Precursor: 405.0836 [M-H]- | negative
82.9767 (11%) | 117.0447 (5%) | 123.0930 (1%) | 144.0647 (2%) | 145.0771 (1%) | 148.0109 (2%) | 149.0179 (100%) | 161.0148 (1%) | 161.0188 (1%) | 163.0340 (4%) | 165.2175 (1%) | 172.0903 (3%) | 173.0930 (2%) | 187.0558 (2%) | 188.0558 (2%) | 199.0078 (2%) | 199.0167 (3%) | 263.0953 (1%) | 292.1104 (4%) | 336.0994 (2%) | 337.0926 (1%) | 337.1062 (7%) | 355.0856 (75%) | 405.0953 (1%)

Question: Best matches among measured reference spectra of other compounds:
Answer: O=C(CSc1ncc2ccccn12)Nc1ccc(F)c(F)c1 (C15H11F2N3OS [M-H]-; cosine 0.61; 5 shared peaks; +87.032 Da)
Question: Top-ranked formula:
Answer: C18H16F2N4O3S
Question: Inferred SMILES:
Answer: COC(=O)C(NC(=O)Cn1c(SC(F)F)nc2ccccc21)c1ccccn1
Question: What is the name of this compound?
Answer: methyl 2-(2-{2-[(difluoromethyl)sulfanyl]-1H-1,3-benzodiazol-1-yl}acetamido)-2-(pyridin-2-yl)acetate
Question: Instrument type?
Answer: Bruker timsTOF Pro 2
Question: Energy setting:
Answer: 20/40/60 eV combined
Question: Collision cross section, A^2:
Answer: 200.8
